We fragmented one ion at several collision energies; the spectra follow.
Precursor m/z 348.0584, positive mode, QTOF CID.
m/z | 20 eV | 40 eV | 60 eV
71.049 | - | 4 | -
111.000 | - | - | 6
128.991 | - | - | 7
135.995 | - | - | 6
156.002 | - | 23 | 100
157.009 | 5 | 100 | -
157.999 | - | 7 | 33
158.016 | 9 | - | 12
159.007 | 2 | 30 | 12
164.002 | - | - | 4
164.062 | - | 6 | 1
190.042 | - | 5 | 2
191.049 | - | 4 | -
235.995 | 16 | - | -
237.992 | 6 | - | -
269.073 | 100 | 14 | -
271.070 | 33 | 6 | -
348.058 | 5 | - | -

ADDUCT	[M+H]+
FRAGMENTS	235.995 C8H8ClFNO2S+; 158.016 C7H6ClFN+; 156.002 C7H4ClFN+
FORMULA	C13H15ClFN3O3S
SMILES	CCCc1nc(CN(c2ccc(Cl)cc2F)S(C)(=O)=O)no1
